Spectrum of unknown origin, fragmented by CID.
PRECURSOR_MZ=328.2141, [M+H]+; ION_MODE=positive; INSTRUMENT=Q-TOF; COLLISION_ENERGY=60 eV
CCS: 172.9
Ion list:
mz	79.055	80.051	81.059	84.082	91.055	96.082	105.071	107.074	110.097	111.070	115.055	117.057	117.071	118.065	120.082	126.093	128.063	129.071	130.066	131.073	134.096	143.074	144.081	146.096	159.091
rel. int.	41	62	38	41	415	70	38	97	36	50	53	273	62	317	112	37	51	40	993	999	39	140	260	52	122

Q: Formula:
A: C18H25N5O
Q: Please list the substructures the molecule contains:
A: secondary amine; tertiary amine; benzene ring; morpholine
Q: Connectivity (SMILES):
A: Cc1ccccc1-n1cc(CNCC2CN(C3CC3)CCO2)nn1
